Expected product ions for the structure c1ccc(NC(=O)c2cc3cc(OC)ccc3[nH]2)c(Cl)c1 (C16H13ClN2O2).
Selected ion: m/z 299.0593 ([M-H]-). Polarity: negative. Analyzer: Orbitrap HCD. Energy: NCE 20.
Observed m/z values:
peak_mz	norm. int.
248.0589	3
263.0823	12
284.0358	28
299.0592	100
